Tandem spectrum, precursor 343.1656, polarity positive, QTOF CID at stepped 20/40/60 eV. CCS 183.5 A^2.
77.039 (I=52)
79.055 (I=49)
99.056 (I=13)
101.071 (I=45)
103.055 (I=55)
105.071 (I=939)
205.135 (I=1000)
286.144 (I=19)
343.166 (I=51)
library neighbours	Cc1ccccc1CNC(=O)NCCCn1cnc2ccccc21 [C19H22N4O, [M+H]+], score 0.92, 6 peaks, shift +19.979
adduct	[M+H]+
formula	C19H22N2O4
diagnostic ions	77.039 = phenyl
smiles	Cc1ccccc1CN(C)C(=O)NCCOc1ccc2c(c1)OCO2
